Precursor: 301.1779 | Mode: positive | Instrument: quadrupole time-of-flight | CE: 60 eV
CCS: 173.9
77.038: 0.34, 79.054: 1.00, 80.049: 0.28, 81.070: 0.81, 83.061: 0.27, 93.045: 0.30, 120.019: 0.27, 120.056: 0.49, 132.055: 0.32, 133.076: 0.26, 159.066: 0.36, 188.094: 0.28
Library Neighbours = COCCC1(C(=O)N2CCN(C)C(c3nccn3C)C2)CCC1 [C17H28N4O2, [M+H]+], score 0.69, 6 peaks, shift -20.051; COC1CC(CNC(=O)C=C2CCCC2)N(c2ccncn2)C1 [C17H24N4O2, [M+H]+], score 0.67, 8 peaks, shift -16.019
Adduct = [M+H]+
Formula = C15H20N6O
Fragments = 120.056 C6H6N3+; 81.070 C6H9+; 79.054 C6H7+
Rdbe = 9
Groups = amide; piperidine; imidazole
Smiles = Cc1nccn1-c1cncc(N2CC(C(N)=O)CCC2C)n1
